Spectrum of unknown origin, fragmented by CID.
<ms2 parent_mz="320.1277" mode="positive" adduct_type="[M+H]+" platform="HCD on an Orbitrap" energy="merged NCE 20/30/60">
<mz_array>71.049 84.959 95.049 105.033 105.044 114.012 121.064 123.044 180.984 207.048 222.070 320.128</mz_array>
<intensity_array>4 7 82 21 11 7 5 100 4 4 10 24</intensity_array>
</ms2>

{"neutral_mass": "319.1208", "diagnostic_ions": "105.033 = benzoyl", "formula": "C20H17NO3", "groups": "amide, methoxy, benzene ring", "smiles": "COc1ccccc1Oc1ccc(NC(=O)c2ccccc2)cc1"}
